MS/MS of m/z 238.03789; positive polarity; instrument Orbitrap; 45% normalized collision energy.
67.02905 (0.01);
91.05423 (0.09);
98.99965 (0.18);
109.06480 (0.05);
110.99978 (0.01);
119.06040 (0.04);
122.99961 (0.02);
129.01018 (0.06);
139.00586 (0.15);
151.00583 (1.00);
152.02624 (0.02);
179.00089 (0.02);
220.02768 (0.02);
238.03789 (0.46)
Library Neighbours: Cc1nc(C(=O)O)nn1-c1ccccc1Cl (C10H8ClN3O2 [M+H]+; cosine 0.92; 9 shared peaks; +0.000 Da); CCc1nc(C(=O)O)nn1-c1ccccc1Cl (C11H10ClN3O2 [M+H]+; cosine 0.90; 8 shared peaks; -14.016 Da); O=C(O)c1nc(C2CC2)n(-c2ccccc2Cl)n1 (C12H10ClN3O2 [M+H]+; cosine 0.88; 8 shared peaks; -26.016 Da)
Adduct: [M+H]+
Neutral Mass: 237.0305
Formula: C10H8ClN3O2
Smiles: Clc1ccc(-n2nc(C(=O)O)nc2C)cc1
